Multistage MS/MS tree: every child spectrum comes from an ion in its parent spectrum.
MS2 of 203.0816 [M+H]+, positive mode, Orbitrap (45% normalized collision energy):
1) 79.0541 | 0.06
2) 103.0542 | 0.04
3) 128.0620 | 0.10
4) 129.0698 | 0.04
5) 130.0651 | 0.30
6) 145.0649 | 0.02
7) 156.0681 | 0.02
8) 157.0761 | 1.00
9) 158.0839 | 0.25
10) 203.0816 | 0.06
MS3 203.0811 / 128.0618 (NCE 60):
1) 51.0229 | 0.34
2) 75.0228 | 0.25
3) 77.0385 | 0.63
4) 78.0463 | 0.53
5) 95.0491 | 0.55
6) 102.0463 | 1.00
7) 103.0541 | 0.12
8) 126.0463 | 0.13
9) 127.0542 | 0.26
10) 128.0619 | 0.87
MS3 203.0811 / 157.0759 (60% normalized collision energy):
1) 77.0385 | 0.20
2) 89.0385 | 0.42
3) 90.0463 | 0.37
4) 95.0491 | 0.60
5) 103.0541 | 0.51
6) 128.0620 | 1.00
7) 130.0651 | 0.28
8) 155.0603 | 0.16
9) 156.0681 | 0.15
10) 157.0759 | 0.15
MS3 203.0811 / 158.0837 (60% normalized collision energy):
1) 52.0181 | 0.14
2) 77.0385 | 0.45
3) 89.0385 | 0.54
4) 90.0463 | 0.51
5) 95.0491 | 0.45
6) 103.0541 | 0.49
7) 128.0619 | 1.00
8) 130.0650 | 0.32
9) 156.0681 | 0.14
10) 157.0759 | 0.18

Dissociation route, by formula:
C11H11N2O2+, minus CH2O2 gives C10H9N2+
C11H11N2O2+, minus CHO2 gives C10H10N2+
Formula	C11H10N2O2
Smiles	O=C(O)Cc1ccc(-n2cccn2)cc1
